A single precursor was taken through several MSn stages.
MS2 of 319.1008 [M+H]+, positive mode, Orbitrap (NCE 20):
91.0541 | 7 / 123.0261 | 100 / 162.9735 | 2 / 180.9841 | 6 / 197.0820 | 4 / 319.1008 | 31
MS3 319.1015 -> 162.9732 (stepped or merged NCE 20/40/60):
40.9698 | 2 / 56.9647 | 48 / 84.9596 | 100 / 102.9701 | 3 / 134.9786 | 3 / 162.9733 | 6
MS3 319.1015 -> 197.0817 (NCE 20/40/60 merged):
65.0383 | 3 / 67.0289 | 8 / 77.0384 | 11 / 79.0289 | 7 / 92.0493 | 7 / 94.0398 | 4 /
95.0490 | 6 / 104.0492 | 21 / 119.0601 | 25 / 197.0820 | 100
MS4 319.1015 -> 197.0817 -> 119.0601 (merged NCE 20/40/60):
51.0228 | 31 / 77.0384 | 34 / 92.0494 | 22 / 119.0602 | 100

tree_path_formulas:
C18H15N4S+ -(C7H6S)-> C11H9N4+
formula: C18H14N4S
smiles: n12nc(SCc3ccccc3)ccc1nnc2-c1ccccc1
name: 6-(benzylthio)-3-phenyl-[1,2,4]triazolo[4,3-b]pyridazine
